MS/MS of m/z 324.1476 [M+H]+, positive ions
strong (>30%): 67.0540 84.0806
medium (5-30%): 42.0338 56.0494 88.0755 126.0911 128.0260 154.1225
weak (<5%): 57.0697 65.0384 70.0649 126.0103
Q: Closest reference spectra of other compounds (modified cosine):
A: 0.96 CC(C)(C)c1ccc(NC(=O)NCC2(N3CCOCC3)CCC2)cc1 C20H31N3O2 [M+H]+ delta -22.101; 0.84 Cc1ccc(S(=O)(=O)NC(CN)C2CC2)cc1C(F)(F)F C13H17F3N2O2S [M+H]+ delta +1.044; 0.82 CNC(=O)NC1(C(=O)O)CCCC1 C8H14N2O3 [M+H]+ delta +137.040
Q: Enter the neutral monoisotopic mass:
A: 323.1401
Q: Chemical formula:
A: C16H22ClN3O2
Q: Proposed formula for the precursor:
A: C16H23ClN3O2+
Q: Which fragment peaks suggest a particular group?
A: 57.0697 = butyl cation
Q: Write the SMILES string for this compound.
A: O=C(NCC1(N2CCOCC2)CCC1)Nc1ccccc1Cl
Q: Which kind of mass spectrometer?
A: Orbitrap ID-X
Q: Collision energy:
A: NCE 60%
